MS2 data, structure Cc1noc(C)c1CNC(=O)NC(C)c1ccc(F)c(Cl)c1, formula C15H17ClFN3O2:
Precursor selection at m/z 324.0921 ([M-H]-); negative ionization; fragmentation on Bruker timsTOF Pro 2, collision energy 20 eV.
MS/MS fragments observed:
324.0904|16% "C15H16ClFN3O2-"
215.0392|100% "C9H9ClFN2O-"
151.0497|5% "C7H7N2O2-"
123.0549|7% "C6H7N2O-"
96.0446|4% "C5H6NO-"
Collision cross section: 176.9
